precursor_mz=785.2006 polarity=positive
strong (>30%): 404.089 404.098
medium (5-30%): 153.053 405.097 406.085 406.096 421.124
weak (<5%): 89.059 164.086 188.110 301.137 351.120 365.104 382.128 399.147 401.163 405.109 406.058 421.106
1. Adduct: [2M+Na]+
2. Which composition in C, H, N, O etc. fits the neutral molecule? C18H20FNO5S
3. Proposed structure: C1COC(c2ccc(F)cc2)CN1S(=O)(=O)c1ccc(OC)c(OC)c1
4. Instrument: Bruker timsTOF Pro 2
5. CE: 60 eV
6. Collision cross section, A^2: 286.1
